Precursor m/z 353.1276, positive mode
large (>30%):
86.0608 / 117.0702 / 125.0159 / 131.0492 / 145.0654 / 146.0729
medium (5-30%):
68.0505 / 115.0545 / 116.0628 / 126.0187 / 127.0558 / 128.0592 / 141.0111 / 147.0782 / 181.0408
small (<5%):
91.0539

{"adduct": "[M+H]+", "formula": "C17H21ClN2O4", "fragments": "145.0654 C10H9O+; 141.0111 C7H6ClO+; 131.0492 C9H7O+; 127.0558 C10H7+; 125.0159 C7H6Cl+; 117.0702 C9H9+; 115.0545 C9H7+; 86.0608 C4H8NO+", "rdbe": "8", "groups": "amide, alcohol, benzene ring, pyrrolidine, aryl chloride", "smiles": "CC(=O)N1CC(O)CC1C(=O)NC1CCCOc2c(Cl)cccc21", "instrument": "Bruker timsTOF Pro 2", "collision_energy": "60 eV", "ccs": "176.6"}
